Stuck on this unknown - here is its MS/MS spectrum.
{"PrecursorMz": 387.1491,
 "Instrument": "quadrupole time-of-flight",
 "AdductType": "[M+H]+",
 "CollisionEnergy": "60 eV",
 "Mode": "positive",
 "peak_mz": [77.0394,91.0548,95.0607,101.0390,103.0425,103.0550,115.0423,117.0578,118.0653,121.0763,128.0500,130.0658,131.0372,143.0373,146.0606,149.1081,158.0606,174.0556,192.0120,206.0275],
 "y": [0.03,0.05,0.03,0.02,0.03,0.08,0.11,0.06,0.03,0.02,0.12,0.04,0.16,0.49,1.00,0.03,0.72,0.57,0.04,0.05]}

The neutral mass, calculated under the [M+H]+ assumption, is 387.1491 - 1.0073 = 386.1418 Da.
Formula: C19H22N4O3S, +1.5 ppm, RDBE 11 (one of 121 candidates at 10 ppm).
Working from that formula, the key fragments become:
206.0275 C10H8NO2S+, loss of C9H15N3O
158.0606 C10H8NO+, loss of C9H15N3O2S
146.0606 C9H8NO+, loss of C10H15N3O2S
130.0658 C9H8N+, loss of C10H15N3O3S
128.0500 C9H6N+, loss of C10H17N3O3S
117.0578 C8H7N+, loss of C11H16N3O3S
115.0423 C8H5N+, loss of C11H18N3O3S
Parts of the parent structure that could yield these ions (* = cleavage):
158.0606 *c1ccc(OC)c2cccnc12
146.0606 *Oc1ccc(*)c2ncccc12
130.0658 *c1ccc(*)c2ncccc12
128.0500 *c1ccc(*)c2ncccc12
This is 5-methoxy-8-{[2-(1-methyl-1H-pyrazol-5-yl)piperidin-1-yl]sulfonyl}quinoline (C19H22N4O3S): C1(c2ccnn2C)CCCCN1S(=O)(=O)c1ccc(OC)c2cccnc12
Caveat: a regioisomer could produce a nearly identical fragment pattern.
